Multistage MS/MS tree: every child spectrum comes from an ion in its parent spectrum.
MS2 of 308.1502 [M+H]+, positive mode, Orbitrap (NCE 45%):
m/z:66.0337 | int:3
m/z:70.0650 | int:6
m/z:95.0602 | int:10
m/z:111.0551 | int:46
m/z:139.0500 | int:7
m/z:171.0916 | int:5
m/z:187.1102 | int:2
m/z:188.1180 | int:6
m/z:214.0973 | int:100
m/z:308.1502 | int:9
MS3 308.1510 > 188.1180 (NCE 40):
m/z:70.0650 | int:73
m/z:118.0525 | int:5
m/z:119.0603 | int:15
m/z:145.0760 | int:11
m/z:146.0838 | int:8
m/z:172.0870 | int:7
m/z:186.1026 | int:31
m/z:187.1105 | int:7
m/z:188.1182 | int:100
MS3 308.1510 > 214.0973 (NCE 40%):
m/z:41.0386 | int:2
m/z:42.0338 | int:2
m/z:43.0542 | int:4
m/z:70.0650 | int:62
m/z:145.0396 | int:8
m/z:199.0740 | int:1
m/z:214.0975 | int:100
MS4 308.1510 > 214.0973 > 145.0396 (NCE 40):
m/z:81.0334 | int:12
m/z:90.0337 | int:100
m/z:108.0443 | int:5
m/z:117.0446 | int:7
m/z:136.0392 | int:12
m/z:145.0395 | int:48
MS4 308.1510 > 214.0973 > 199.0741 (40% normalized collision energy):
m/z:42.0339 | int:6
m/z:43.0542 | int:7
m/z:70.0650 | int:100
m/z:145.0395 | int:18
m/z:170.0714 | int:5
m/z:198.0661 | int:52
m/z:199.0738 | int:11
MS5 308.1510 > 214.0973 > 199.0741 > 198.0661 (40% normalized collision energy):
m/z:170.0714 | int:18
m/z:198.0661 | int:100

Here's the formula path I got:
C17H18N5O+ -(C6H4N2O)-> C11H14N3+
C17H18N5O+ -(C5H6N2)-> C12H12N3O+ -(CH3)-> C11H9N3O+ -(H)-> C11H8N3O+
Question: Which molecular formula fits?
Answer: C17H17N5O
Question: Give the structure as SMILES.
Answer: Cc1cnc(C(=O)Nc2cccc(-c3nc(C)c(C)[nH]3)c2)cn1
